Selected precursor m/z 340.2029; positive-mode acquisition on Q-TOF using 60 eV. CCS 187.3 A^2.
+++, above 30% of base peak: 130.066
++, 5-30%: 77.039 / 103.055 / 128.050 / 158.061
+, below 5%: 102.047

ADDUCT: [M+H]+
NEUTRAL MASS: 339.1947
FORMULA: C20H25N3O2
RDBE: 10
SMILES: Cn1ccc2c(C(=O)N3CCN(C(=O)C4CCCC4)CC3)cccc21
NAME: 4-(4-cyclopentanecarbonylpiperazine-1-carbonyl)-1-methyl-1H-indole
